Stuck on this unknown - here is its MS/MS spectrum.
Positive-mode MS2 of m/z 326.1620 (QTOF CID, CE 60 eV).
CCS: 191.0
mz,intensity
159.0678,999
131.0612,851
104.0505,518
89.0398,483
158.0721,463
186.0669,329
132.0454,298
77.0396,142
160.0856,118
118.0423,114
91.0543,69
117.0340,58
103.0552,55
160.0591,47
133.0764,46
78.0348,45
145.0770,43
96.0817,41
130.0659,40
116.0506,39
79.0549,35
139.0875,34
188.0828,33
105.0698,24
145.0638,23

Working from [M+H]+: M = 326.1620 - 1.0073 = 325.1547 Da.
The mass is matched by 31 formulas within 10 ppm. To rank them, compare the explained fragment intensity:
C17H19N5O2 +2.6 ppm, 99%
C12H17F2N9 -8.5 ppm, 94%
C14H20FN5O3 -0.9 ppm, 93%
Selected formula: C17H19N5O2 (error +2.6 ppm, RDBE 11).
Fragments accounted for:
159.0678 C8H7N4+, loss of C9H13NO2
158.0721 C9H8N3+, loss of C8H12N2O2
131.0612 C8H7N2+, loss of C9H13N3O2
104.0505 C7H6N+, loss of C10H14N4O2
89.0398 C7H5+, loss of C10H15N5O2
Q: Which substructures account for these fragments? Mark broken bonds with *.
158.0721 *c1ccc(-n2cncn2)cc1C
89.0398 *c1ccc(*)c(C)c1
Spectrum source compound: Cc1cc(-n2cncn2)ccc1C(=O)N1CCCC2C(=O)NCC21, C17H19N5O2.
